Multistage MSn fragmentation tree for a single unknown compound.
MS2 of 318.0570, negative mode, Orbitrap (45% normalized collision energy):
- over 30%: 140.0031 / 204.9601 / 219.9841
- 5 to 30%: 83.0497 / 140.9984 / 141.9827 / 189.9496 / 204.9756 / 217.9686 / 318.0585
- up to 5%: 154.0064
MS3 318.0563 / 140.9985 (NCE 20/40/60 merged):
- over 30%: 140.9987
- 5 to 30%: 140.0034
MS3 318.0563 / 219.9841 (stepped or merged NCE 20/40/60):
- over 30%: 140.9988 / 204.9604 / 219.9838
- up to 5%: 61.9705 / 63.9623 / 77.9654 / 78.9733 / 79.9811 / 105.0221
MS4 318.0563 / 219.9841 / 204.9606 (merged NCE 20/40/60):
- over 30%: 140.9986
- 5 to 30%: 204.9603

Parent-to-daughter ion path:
C13H17ClNO4S-, minus C6H10O gives C7H7ClNO3S-, minus CH3 gives C6H4ClNO3S-
Question: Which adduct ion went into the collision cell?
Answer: [M-H]-
Question: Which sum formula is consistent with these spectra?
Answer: C13H18ClNO4S
Question: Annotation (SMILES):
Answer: COc1ccc(S(=O)(=O)NCCC(O)C2CC2)cc1Cl
